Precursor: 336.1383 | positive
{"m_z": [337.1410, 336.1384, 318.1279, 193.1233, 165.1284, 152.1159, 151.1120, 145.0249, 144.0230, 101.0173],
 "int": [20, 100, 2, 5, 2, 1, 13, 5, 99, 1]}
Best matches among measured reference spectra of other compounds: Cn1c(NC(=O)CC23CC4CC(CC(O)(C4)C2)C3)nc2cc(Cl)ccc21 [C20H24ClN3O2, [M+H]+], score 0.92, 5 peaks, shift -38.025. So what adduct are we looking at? [M+H]+. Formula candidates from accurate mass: C11H24F2NO6P (+0.3 ppm), C16H21N3O3S (+2.0 ppm), C14H23FNO5P (+3.7 ppm), C8H17F4N7O3 (-5.6 ppm), C10H21ClF3N5O2 (-7.6 ppm); 59 CHNOPSFCl formulas within 10 ppm. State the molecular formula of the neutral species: C16H21N3O3S. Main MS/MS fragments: 193.1233 C12H17O2+; 151.1120 C10H15O+; 144.0230 C4H6N3OS+. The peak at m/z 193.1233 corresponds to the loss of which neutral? C4H5N3OS. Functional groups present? amide; alcohol; thiazole. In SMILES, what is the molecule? NC(=O)c1cnc(NC(=O)CC23CC4CC(CC(O)(C4)C2)C3)s1. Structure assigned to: 2-[2-(3-hydroxyadamantan-1-yl)acetamido]-1,3-thiazole-5-carboxamide. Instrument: Bruker timsTOF Pro 2. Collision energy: 20 eV. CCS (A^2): 186.1.
